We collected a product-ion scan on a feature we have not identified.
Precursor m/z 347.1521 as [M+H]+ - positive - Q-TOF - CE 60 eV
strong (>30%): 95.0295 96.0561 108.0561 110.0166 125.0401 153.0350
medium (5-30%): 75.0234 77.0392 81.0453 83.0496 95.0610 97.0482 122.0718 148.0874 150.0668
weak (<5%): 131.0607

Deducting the [M+H]+ adduct from the precursor gives 347.1521 - 1.0073 = 346.1448 Da.
71 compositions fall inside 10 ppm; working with C17H19FN4O3 (+2.0 ppm; RDBE 10).
Peak-by-peak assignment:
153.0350 C8H6FO2+, loss of C9H14N4O
125.0401 C7H6FO+, loss of C10H14N4O2
122.0718 C6H8N3+, loss of C11H12FNO3
108.0561 C5H6N3+, loss of C12H14FNO3
96.0561 C4H6N3+, loss of C13H14FNO3
95.0295 C6H4F+, loss of C11H16N4O3
83.0496 C5H7O+, loss of C12H13FN4O2
Explained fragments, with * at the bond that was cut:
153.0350 *C(=O)c1cccc(OC)c1F
125.0401 *c1cccc(OC)c1F
122.0718 *CC(*)Nc1ccncn1
108.0561 *C(*)Nc1ccncn1
Confirmed: COc1cccc(C(=O)NC2CCOCC2Nc2ccncn2)c1F (C17H19FN4O3).
